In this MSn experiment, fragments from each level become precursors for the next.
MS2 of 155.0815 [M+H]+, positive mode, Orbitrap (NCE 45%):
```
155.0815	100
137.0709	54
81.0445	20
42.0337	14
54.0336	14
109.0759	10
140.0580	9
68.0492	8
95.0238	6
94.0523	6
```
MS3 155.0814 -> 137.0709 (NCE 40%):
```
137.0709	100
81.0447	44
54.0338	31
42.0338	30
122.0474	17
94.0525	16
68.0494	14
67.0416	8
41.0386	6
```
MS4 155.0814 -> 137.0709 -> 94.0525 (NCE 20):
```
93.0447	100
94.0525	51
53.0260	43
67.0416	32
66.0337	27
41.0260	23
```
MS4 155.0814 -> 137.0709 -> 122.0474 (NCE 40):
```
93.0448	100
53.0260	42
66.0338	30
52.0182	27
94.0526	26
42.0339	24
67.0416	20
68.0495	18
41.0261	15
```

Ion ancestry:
C7H11N2O2+ -(H2O)-> C7H9N2O+ -(C2H3O)-> C5H6N2+
C7H11N2O2+ -(H2O)-> C7H9N2O+ -(CH3)-> C6H6N2O+
Question: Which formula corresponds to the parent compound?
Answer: C7H10N2O2
Question: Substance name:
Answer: 5-ethyl-1-methyl-1H-pyrazole-3-carboxylic acid
Question: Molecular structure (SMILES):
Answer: CCc1cc(C(=O)O)nn1C
